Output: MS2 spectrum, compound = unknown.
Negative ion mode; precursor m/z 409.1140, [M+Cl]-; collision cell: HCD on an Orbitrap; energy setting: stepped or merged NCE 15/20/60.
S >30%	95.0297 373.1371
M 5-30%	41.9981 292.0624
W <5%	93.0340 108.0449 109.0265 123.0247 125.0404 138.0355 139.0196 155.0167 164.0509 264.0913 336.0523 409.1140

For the [M+Cl]- case the neutral comes to 409.1140 - 34.9694 = 374.1446 Da.
formula_candidates=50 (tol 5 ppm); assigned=C20H20F2N2O3; error=+1.1 ppm; rdbe=11
Sub-formulas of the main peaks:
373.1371 C20H19F2N2O3-, loss of hydrogen chloride (ClH)
138.0355 C7H5FNO-, loss of C13H15ClFNO2
125.0404 C7H6FO-, loss of C13H14ClFN2O2
123.0247 C7H4FO-, loss of C13H16ClFN2O2
95.0297 C6H4F-, loss of C14H16ClFN2O3
41.9981 CNO-, loss of C19H20ClF2NO2; cyanate
Answer: C20H20F2N2O3, O=C(NOCc1ccc(F)cc1)C1CCCN(C(=O)c2ccc(F)cc2)C1
